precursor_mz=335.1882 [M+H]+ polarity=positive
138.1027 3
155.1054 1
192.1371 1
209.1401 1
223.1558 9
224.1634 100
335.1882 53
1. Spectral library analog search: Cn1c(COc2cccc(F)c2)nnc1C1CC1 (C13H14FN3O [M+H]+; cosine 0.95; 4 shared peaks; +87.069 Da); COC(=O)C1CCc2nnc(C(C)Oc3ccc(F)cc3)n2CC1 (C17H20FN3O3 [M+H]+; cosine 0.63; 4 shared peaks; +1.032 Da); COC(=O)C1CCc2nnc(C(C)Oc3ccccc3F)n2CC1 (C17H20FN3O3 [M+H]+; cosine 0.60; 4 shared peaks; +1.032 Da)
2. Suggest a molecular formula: C17H23FN4O2
3. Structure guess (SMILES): COC1CCN(c2nnc(C(C)Oc3ccccc3F)n2C)CC1
4. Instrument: Orbitrap ID-X
5. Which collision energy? NCE 20
